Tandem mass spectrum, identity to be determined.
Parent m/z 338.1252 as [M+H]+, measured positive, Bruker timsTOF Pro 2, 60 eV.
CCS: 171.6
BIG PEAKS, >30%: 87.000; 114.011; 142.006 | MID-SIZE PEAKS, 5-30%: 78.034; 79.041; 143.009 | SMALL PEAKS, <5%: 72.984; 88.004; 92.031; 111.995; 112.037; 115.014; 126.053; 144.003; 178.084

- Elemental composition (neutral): C14H19ClF3N3O
- Common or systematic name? 4-chloro-1-methyl-N-{[1-(2,2,2-trifluoroethyl)piperidin-3-yl]methyl}-1H-pyrrole-2-carboxamide
- Proposed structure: C(N1CCCC(CNC(=O)c2cc(Cl)cn2C)C1)C(F)(F)F
